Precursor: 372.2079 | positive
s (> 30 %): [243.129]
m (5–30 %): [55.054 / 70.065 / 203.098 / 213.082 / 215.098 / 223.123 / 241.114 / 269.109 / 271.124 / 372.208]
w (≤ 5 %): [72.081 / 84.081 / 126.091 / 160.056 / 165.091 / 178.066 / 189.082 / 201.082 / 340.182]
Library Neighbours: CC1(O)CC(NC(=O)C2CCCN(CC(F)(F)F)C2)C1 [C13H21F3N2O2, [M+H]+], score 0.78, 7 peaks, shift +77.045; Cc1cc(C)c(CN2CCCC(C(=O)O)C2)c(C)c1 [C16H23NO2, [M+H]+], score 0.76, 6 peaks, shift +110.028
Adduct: [M+H]+
Candidate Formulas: C21H26FN3O2 (-0.8 ppm), C15H34ClN3O3S (-0.9 ppm), C14H26FN9S (-2.6 ppm), C14H23F2N9O (+3.4 ppm); 23 CHNOPSFCl formulas within 5 ppm
Formula: C21H26FN3O2
Fragments: 271.124 C16H16FN2O+, 269.109 C16H14FN2O+, 243.129 C15H16FN2+, 241.114 C15H14FN2+, 215.098 C13H12FN2+, 213.082 C13H10FN2+, 70.065 C4H8N+, 55.054 C4H7+
Diagnostic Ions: 84.081 = tetrahydropyridinium (piperidine type)
Smiles: C1CC1CNC(=O)C1CCCN(c2cc(COC)nc3ccc(F)cc23)C1
Instrument: Orbitrap ID-X
Collision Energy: NCE 45%
